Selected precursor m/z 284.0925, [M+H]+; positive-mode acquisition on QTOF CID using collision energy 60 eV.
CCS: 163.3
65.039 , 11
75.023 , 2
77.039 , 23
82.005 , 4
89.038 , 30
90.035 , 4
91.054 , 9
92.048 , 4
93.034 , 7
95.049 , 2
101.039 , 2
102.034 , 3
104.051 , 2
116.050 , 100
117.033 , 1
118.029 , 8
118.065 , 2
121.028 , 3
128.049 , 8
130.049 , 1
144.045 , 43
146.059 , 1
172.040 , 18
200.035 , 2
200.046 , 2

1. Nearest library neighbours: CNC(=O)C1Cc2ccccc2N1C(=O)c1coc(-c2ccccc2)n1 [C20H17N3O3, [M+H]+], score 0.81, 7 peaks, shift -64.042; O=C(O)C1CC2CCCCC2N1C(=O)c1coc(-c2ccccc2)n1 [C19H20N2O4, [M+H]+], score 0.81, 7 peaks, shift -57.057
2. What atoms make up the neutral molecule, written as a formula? C16H13NO4
3. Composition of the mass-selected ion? C16H14NO4+
4. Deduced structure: O=C(O)c1cccc(N2C(=O)C3C4C=CC(C4)C3C2=O)c1
